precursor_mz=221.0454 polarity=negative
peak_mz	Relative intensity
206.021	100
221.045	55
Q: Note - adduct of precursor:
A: [M-H]-
Q: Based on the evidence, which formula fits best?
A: C11H10O5
Q: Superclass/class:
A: Phenylpropanoids and polyketides / Isocoumarins and derivatives
Q: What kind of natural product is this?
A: Shikimates and Phenylpropanoids; Coumarins
Q: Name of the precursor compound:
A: Reticulol
Q: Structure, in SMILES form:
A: COc1c(O)cc2cc(C)oc(=O)c2c1O
Q: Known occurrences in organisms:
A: Streptomyces mobaraensis
Q: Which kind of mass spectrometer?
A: Orbitrap ID-X
Q: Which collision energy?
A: 20% (normalized)
